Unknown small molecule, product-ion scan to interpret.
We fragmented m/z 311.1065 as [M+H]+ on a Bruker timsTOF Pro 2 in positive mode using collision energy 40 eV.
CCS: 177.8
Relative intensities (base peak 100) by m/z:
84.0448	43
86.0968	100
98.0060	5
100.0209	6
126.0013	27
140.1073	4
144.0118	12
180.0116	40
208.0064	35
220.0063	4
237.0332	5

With [M+H]+ as the ion type, we get M = 311.1065 - 1.0073 = 310.0992.
Of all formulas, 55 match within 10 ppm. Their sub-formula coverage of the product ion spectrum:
C12H12F2N6O2 +0.8 ppm, 100%
C14H18N2O4S +1.6 ppm, 100%
C9H13F3N6O3 -2.9 ppm, 97%
C11H16F2N2O6 +5.1 ppm, 99%
C12H12F2N6O2 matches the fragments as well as C14H18N2O4S; still, the formula is C14H18N2O4S (+1.6 ppm, RDBE 7).
Subformula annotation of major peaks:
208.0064 C9H6NO3S+, loss of C5H13NO
180.0116 C8H6NO2S+, loss of C6H13NO2
144.0118 C5H6NO2S+, loss of C9H13NO2
126.0013 C5H4NOS+, loss of C9H15NO3
100.0209 C4H6NS+, loss of C10H13NO4
86.0968 C5H12N+, loss of C9H7NO4S
84.0448 C4H6NO+, loss of C10H13NO3S
Cleavage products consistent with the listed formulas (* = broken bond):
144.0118 *Nc1cc(C(=O)O)cs1
100.0209 *Nc1cc(*)cs1
86.0968 *CN(*)CC(C)C
84.0448 *C1CC(=O)N(*)C1
So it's N1(CC(C)C)CC(C(=O)Nc2cc(C(=O)O)cs2)CC1=O, which fits C14H18N2O4S.
